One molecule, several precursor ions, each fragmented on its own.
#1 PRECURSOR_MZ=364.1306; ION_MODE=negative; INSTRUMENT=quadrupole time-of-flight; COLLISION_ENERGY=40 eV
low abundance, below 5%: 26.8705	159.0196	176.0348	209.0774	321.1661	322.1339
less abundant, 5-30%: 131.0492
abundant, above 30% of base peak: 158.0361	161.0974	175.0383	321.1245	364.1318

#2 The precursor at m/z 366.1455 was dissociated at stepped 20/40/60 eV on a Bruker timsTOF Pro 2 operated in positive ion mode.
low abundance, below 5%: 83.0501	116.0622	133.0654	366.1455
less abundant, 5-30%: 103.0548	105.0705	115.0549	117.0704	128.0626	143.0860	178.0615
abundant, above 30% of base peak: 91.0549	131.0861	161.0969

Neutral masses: 365.1379 from 364.1306 as [M-H]-; 365.1382 from 366.1455 as [M+H]+.
Q: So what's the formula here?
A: C20H19N3O4
Q: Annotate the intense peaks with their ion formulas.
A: from the [M+H]+ precursor, 161.0969 C11H13O+; 143.0860 C11H11+; 131.0861 C10H11+; 117.0704 C9H9+; 91.0549 C7H7+
Q: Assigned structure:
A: O=C(Nc1ccc(-c2noc(=O)[nH]2)cc1)C1(c2ccccc2)CCOCC1
